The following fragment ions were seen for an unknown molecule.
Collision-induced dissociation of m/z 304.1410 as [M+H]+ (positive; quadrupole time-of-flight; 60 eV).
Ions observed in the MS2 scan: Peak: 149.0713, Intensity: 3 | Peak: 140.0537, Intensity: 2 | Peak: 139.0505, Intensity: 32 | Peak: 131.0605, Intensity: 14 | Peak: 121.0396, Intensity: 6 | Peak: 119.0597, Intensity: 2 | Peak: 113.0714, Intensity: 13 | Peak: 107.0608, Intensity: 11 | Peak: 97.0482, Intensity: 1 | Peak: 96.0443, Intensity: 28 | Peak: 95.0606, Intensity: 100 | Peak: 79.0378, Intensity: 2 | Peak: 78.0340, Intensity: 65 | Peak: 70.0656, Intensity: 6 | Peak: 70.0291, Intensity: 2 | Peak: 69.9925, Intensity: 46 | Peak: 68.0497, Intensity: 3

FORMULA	C14H17N5O3
GROUPS	amide, urea, pyridine
SMILES	Cc1nc(NC(=O)NCCC(=O)Nc2ccccn2)oc1C
NAME	3-{[(4,5-dimethyl-1,3-oxazol-2-yl)carbamoyl]amino}-N-(pyridin-2-yl)propanamide
